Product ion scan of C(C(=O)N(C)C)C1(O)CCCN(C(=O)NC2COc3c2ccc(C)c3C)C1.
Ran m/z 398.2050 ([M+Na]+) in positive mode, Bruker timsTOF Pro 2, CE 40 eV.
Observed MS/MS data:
Weak (<5%):
147.0786 312.1469
Medium (5-30%):
122.0572
Strong (>30%):
165.0638 209.1265 252.1330 311.1360 398.2048
Collision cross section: 188.5
